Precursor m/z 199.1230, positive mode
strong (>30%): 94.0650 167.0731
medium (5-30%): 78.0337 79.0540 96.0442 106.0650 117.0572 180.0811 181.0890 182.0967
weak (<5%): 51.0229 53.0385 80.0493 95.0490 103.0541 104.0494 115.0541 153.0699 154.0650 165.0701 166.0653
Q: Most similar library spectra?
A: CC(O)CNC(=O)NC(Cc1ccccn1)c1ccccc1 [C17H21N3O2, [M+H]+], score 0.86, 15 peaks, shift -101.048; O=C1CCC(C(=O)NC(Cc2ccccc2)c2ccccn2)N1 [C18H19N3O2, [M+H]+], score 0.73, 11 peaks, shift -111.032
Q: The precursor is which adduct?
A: [M+H]+
Q: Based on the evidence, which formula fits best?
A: C13H14N2
Q: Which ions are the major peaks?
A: 182.0967 C13H12N+, 181.0890 C13H11N+, 165.0701 C13H9+, 106.0650 C7H8N+, 103.0541 C8H7+, 94.0650 C6H8N+, 79.0540 C6H7+, 78.0337 C5H4N+
Q: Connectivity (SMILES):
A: NC(Cc1ccccn1)c1ccccc1
Q: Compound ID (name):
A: Lanicemine
Q: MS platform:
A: Orbitrap ID-X
Q: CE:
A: NCE 60
